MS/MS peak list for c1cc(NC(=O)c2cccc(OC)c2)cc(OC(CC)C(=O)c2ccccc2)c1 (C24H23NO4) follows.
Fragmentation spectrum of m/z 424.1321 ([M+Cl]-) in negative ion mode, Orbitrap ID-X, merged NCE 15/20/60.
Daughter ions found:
134.0249[79] C7H4NO2-,164.0710[32],240.0677[25],388.1548[100] C24H22NO4-,424.1311[43]
